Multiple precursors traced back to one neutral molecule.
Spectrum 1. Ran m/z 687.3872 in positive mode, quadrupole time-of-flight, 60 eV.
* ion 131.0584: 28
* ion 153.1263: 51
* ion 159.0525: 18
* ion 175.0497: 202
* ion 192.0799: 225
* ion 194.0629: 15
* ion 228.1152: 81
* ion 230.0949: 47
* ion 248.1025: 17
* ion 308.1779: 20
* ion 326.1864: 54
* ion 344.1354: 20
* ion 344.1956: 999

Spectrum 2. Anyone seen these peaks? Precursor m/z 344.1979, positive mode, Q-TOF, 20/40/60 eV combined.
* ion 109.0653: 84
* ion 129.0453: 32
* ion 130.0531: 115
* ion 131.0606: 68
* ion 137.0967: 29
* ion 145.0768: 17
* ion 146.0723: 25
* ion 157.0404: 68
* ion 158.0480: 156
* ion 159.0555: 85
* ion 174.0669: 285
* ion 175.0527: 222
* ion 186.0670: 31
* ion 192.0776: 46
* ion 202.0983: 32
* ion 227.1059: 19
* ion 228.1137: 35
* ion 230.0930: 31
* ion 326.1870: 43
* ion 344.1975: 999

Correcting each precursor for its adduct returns 343.1900 from 687.3872 as [2M+H]+; 343.1906 from 344.1979 as [M+H]+.
{"formula": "C19H25N3O3", "fragments": "from the [M+H]+ precursor, 174.0669 C9H8N3O+; 159.0555 C9H7N2O+; 158.0480 C9H6N2O+; 130.0531 C8H6N2+; 109.0653 C7H9O+", "smiles": "O=C(NC1CCOC2(CCCCC2)C1)c1ccc2[nH]c(CO)nc2c1"}
